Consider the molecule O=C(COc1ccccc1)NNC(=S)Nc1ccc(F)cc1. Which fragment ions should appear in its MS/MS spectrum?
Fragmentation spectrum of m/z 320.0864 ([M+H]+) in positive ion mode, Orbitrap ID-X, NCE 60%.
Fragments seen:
STRONG (above 30% of base peak):
55.0289 / 73.0393 / 154.0120
MEDIUM (5-30%):
43.0177 / 79.0539 / 95.0489 / 96.0367 / 105.0444 / 107.0489 / 112.0555 / 123.0351 / 127.0011
WEAK (below 5%):
45.0446 / 59.9900 / 77.0384 / 105.0695 / 113.0394 / 136.0430
